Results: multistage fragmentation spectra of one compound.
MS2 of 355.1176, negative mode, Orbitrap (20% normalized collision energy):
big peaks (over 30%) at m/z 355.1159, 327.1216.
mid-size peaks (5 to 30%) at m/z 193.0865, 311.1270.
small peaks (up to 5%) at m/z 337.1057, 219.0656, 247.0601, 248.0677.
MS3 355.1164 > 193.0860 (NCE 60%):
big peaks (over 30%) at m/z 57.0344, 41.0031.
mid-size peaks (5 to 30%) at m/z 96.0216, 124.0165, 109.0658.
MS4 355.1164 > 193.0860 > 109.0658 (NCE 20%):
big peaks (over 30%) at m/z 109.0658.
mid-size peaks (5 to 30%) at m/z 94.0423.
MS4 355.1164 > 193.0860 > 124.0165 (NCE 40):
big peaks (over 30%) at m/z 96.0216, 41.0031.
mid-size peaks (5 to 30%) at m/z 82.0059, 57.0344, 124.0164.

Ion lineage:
C20H19O6- -(C9H6O3)-> C11H13O3- -(C4H4O2)-> C7H9O-
C20H19O6- -(C9H6O3)-> C11H13O3- -(C5H9)-> C6H4O3-
ADDUCT: [M-H]-
FORMULA: C20H20O6
CLASS: Flavonoids / Flavans
NAME: (2S,3S)-3,5,7-Trihydroxy-2-(4-hydroxyphenyl)-8-(3-methylbut-2-enyl)-2,3-dihydrochromen-4-one
SMILES: O1c2c(CC=C(C)C)c(O)cc(O)c2C(=O)C(O)C1c1ccc(O)cc1
